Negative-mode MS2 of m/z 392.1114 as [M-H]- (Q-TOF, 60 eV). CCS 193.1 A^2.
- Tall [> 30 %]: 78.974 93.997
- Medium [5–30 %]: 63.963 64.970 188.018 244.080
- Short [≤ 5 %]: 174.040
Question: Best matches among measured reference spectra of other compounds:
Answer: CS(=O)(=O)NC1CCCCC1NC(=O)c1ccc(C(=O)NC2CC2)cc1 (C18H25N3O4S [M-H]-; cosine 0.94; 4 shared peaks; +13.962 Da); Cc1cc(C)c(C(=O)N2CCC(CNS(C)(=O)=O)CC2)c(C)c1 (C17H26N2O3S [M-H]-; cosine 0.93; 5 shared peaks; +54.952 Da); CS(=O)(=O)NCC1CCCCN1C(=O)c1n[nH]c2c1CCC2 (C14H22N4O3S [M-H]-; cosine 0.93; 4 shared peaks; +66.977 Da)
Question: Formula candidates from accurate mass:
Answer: C18H23N3O3S2 (+1.5 ppm), C14H22F2N5O2PS (-3.3 ppm), C15H28Cl2F2NO2P (-4.1 ppm); 141 CHNOPSFCl formulas within 10 ppm
Question: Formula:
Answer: C18H23N3O3S2
Question: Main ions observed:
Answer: 244.080 C14H14NOS-, 93.997 CH4NO2S-, 78.974 HNO2S-, 64.970 HO2S-, 63.963 O2S-
Question: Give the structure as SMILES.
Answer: Cc1nc(-c2cccc(C(=O)N3CCC(CNS(C)(=O)=O)CC3)c2)cs1
